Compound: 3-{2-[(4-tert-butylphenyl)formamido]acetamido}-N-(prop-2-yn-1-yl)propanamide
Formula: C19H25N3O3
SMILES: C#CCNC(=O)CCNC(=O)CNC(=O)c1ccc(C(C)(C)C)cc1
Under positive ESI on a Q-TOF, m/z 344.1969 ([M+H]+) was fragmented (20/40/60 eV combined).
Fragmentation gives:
91.055: 5 / 105.071: 6 / 117.070: 2 <C9H9+> / 118.079: 9 <C9H10+> / 127.088: 34 <C6H11N2O+> / 133.102: 4 <C10H13+>
146.074: 11 / 161.097: 100 <C11H13O+> / 218.118: 14 <C13H16NO2+> / 289.155: 7 <C16H21N2O3+>
Collision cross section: 200.1
